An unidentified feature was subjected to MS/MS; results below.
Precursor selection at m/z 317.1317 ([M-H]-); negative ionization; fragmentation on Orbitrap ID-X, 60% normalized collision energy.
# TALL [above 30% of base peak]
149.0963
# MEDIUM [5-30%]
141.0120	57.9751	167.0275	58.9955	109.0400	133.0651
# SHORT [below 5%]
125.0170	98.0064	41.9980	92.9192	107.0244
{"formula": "C17H22N2O2S", "smiles": "Cc1cc(=O)nc(SCCOc2ccc(C(C)(C)C)cc2)[nH]1"}
